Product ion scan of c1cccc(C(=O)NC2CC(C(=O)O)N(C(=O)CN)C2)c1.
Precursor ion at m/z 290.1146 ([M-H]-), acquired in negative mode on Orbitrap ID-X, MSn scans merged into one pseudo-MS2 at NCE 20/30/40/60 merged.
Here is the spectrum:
m/z:
189.1031,246.1240,290.1136,120.0452,233.0924,41.9983,111.0563,119.0499
Intensity:
100,69,31,27,25,24,7,6
